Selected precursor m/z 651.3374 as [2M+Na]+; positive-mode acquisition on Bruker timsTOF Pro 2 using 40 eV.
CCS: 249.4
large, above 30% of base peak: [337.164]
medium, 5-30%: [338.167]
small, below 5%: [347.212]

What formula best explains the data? C17H22N4O2
Elemental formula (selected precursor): C34H44N8NaO4+
